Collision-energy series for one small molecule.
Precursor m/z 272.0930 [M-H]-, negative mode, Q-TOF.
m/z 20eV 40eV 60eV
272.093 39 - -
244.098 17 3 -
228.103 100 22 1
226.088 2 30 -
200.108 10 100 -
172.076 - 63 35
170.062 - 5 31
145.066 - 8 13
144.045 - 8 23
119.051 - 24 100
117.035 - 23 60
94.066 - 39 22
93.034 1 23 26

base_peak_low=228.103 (C14H14NO2-); base_peak_high=119.051 (C8H7O-)
{"fragments": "244.098 C14H14NO3-, 228.103 C14H14NO2-, 226.088 C14H12NO2-, 200.108 C13H14NO-, 172.076 C11H10NO-, 170.062 C11H8NO-, 144.045 C9H6NO-, 119.051 C8H7O-", "formula": "C15H15NO4", "smiles": "O=C(O)C1CCCCN1C(=O)c1coc2ccccc12"}
